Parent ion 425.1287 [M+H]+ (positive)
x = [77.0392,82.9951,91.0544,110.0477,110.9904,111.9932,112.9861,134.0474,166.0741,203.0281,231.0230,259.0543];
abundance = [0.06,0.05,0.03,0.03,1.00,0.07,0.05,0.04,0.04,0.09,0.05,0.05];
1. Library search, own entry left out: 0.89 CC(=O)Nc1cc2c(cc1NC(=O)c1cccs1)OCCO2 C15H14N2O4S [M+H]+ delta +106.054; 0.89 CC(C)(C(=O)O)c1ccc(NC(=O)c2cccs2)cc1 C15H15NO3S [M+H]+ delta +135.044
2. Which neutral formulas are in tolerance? C21H20N4O4S (+2.1 ppm), C19H30Cl2O4S (-6.5 ppm), C13H27F2N2O7PS (-7.2 ppm); 242 CHNOPSFCl formulas within 10 ppm
3. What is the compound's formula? C21H20N4O4S
4. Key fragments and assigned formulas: 203.0281 C10H7N2OS+; 166.0741 C8H10N2O2+; 134.0474 C7H6N2O+; 110.9904 C5H3OS+; 110.0477 C5H6N2O+; 82.9951 C4H3S+; 77.0392 C6H5+
5. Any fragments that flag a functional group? 77.0392 = phenyl
6. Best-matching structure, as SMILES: C#CCCC1(CCC(=O)Nc2cc3c(cc2NC(=O)c2cccs2)OCCO3)N=N1
7. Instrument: Bruker timsTOF Pro 2
8. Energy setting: 60 eV
9. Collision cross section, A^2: 195.7
